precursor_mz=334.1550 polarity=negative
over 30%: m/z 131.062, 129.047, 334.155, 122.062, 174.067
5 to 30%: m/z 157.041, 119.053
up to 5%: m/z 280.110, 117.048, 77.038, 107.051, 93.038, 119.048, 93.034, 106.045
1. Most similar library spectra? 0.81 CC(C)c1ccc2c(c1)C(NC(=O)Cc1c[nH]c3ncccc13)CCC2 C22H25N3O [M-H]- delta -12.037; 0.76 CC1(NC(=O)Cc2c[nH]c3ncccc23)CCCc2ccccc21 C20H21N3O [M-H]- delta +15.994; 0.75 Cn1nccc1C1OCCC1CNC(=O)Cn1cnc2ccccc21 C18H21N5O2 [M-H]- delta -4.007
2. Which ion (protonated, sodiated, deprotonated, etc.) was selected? [M-H]-
3. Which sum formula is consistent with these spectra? C20H21N3O2
4. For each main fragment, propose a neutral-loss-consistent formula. 280.110 C16H14N3O2-; 174.067 C9H8N3O-; 157.041 C9H5N2O-; 131.062 C8H7N2-; 129.047 C8H5N2-; 122.062 C7H8NO-; 117.048 C7H5N2-
5. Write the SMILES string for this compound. O=C(Cc1c[nH]c2ncccc12)NCc1ccccc1OC1CCC1
6. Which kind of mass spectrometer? Bruker timsTOF Pro 2
7. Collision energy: 40 eV
8. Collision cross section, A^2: 175.8
